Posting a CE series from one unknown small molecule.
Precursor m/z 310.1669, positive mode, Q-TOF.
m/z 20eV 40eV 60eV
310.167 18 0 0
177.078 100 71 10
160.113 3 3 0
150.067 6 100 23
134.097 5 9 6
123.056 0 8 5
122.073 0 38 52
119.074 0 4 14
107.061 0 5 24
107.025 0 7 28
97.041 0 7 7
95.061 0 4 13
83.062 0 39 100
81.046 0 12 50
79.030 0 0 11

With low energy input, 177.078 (C8H9N4O+) is the prominent product ion; with high energy input, 83.062 (C4H7N2+) is.
- Precursor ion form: [M+H]+
- Major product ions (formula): 177.078 C8H9N4O+, 119.074 C8H9N+, 95.061 C5H7N2+, 83.062 C4H7N2+
- Determine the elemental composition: C17H19N5O
- Please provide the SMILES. Cc1noc2ncnc(N3CCN(C)CC3c3ccccc3)c12
